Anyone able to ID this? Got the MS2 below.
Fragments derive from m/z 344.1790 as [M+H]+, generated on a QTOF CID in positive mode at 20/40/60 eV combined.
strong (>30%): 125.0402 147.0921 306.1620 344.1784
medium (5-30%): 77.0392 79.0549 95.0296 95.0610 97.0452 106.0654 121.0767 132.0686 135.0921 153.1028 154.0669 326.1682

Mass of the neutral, [M+H]+ basis: 344.1790 - 1.0073 = 343.1717 Da
Searched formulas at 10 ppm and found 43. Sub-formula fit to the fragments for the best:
C19H25N3OS -0.3 ppm, 94%
C17H27FNO3P +1.4 ppm, 100%
C16H23F2N3O3 +2.8 ppm, 100%
C19H22FN3O2 +6.2 ppm, 100%
The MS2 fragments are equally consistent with C16H23F2N3O3 and with C19H22FN3O2; C16H23F2N3O3 is the formula (+2.8 ppm, RDBE 6).
Interpretation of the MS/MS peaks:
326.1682 C16H22F2N3O2+, loss of water (H2O)
154.0669 C5H10F2NO2+, loss of C11H14N2O
147.0921 C9H11N2+, loss of C7H13F2NO3
135.0921 C8H11N2+, loss of C8H13F2NO3
125.0402 C7H6FO+, loss of C9H18FN3O2
106.0654 C7H8N+, loss of C9H16F2N2O3
97.0452 C6H6F+, loss of C10H18FN3O3
Annotation: Cn1cc(C2CN(C(=O)C(F)(F)C3(O)CCCC3)CC2CO)cn1, C16H23F2N3O3
